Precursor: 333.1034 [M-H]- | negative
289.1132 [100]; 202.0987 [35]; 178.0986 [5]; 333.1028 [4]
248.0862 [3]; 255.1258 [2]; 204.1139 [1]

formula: C15H18N4O3S
smiles: O=C(O)c1csc(CCNC(=O)c2ccnn2C2CCCC2)n1
name: 2-{2-[(1-cyclopentyl-1H-pyrazol-5-yl)formamido]ethyl}-1,3-thiazole-4-carboxylic acid
instrument: Bruker timsTOF Pro 2
collision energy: 20 eV
ccs: 182.5
